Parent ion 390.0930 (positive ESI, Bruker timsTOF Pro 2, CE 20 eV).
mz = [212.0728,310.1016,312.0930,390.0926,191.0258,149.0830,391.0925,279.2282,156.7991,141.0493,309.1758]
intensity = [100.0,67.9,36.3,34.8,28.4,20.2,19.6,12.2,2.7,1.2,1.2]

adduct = [M+H]+
neutral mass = 389.0852
fragments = 212.0728 C10H14NO2S+, 191.0258 C11H8ClO+
formula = C20H20ClNO3S
rdbe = 11
smiles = Cc1c(CS(C)(=O)=O)cccc1NCc1ccc(-c2ccccc2Cl)o1
name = N-{[5-(2-chlorophenyl)furan-2-yl]methyl}-3-(methanesulfonylmethyl)-2-methylaniline
